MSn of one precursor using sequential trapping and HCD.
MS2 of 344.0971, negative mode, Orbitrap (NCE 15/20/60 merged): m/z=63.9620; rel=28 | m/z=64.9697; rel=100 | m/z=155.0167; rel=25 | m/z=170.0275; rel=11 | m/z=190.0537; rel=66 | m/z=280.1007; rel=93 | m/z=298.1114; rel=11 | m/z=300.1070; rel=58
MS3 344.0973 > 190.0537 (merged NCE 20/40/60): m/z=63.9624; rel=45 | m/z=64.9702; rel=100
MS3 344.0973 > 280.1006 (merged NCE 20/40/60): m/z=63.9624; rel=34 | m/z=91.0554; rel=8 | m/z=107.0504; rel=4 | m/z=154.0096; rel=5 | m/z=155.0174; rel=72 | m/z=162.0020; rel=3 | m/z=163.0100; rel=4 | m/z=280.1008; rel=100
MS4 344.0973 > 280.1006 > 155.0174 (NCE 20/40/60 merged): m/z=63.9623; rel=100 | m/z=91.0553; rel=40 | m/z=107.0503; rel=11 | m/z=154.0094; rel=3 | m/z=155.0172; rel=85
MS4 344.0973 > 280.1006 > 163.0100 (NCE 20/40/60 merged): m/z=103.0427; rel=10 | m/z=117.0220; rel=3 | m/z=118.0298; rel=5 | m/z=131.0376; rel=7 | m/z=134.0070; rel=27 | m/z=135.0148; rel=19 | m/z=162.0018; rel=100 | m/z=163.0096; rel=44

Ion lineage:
C15H19FNO5S- -(C8H7FO2)-> C7H12NO3S-
C15H19FNO5S- -(CHFO2)-> C14H18NO3S- -(C7H11NO)-> C7H7O2S-
- Precursor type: [M-H]-
- Top-ranked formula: C15H20FNO5S
- Which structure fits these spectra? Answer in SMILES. Cc1cc(C(=O)O)c(F)c(S(=O)(=O)NCC2CCOCC2C)c1
